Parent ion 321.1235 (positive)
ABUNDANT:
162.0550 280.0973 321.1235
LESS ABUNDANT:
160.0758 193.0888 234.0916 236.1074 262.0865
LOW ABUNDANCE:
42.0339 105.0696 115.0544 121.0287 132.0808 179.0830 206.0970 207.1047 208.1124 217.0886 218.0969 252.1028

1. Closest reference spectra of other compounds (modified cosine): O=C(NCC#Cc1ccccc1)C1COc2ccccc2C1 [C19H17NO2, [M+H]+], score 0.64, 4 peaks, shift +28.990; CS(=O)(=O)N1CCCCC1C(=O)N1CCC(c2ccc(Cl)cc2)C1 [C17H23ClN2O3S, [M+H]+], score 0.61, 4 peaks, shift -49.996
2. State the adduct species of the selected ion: [M+H]+
3. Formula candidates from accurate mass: C19H16N2O3 (+0.4 ppm), C13H22Cl2N4O (-2.6 ppm), C17H21O4P (-4.8 ppm); 28 CHNOPSFCl formulas within 5 ppm
4. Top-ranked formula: C19H16N2O3
5. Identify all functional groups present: carboxylic acid; benzene ring; pyrimidine
6. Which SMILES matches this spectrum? Cc1nc(=O)c(-c2ccccc2)c(C)n1-c1cccc(C(=O)O)c1
7. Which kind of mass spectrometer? Orbitrap ID-X
8. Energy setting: NCE 45%
